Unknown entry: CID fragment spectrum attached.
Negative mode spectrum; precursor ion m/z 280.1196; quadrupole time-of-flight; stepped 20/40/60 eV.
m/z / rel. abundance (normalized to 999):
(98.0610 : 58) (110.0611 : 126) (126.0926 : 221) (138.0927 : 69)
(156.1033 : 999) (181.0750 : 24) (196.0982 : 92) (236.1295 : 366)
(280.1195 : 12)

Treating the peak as [M-H]- leaves a neutral of 280.1196 + 1.0073 = 281.1269 Da.
10 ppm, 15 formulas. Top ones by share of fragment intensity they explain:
C14H19NO5 +2.0 ppm, 100%
C11H20FNO6 -2.1 ppm, 75%
C12H21F2NO2S +2.7 ppm, 99%
C9H20ClN5O3 +5.0 ppm, 81%
C8H20N5O4P +5.6 ppm, 81%
best_formula=C14H19NO5 ppm_error=+2.0 rdbe=6
Taking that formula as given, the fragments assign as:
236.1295 C13H18NO3-, loss of carbon dioxide (CO2)
196.0982 C10H14NO3-, loss of C4H4O2
156.1033 C8H14NO2-, loss of C6H4O3
138.0927 C8H12NO-, loss of C6H6O4
126.0926 C7H12NO-, loss of C7H6O4
110.0611 C6H8NO-, loss of C8H10O4
98.0610 C5H8NO-, loss of C9H10O4
Candidate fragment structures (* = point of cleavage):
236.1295 *c1ccc(CN(C)C(=O)C2CCOC2CC)o1
156.1033 *N(C)C(=O)C1CCOC1CC
110.0611 *c1ccc(CN(*)C)o1
Structure: CCC1OCCC1C(=O)N(C)Cc1ccc(C(=O)O)o1 (C14H19NO5).
